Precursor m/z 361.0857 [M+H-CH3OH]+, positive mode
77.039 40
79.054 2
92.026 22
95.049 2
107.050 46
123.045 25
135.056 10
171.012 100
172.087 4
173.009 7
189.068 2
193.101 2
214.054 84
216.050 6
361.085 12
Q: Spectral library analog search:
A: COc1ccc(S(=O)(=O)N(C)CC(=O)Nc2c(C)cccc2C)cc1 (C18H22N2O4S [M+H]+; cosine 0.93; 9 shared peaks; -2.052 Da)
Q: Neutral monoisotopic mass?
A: 392.1042
Q: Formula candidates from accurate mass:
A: C14H17ClN10S (-0.1 ppm), C18H20N2O6S (+1.1 ppm), C11H23ClF2N6OS2 (+3.8 ppm); 179 CHNOPSFCl formulas within 10 ppm
Q: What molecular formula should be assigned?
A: C18H20N2O6S
Q: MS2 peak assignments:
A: 214.054 C9H12NO3S+; 171.012 C7H7O3S+; 123.045 C7H7O2+; 107.050 C7H7O+; 77.039 C6H5+
Q: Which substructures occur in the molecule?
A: ester, amide, methoxy, sulfonamide, benzene ring
Q: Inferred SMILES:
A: COC(=O)c1ccccc1NC(=O)CN(C)S(=O)(=O)c1ccc(OC)cc1
Q: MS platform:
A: Bruker timsTOF Pro 2
Q: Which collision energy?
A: stepped 20/40/60 eV
Q: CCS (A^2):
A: 179.7
